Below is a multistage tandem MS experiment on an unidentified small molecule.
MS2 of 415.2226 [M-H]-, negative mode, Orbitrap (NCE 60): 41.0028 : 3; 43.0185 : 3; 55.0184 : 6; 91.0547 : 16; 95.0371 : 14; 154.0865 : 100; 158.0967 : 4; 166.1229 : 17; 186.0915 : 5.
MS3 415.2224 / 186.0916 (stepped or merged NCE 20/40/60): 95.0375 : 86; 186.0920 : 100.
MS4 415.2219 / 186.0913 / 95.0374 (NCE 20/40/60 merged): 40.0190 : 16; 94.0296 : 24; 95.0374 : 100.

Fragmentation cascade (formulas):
C23H31N2O5-, minus C11H19NO4 gives C12H12NO-, minus C7H7 gives C5H5NO-
FORMULA: C23H32N2O5
NAME: Ramipril (Altace)
SMILES: CCOC(=O)C(CCc1ccccc1)NC(C)C(=O)N1C(C(=O)O)CC2CCCC21
